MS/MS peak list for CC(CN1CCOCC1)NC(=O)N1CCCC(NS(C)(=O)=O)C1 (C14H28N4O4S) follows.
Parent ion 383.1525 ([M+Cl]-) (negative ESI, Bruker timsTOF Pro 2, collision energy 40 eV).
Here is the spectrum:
Mass = 177.0698 162.0507 162.0482 93.9940
RA = 1000 68 71 52
ann = [C6H13N2O2S-] - - -
CCS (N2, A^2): 183.6
